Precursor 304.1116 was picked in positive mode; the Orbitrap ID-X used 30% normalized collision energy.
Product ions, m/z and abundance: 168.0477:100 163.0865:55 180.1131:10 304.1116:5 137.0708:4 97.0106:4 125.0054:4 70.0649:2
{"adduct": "[M+H]+", "formula": "C15H17N3O2S", "smiles": "O=C(Cc1cccs1)NCCn1nc2c(cc1=O)CCC2"}
